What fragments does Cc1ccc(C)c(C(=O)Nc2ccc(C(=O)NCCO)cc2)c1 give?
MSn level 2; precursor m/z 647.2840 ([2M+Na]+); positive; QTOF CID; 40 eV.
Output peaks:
30-100%:
335.137 [C18H20N2NaO3+]
5-30%:
163.087 [C9H11N2O+] 185.069 [C9H10N2NaO+]
0-5%:
173.057
CCS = 260.5
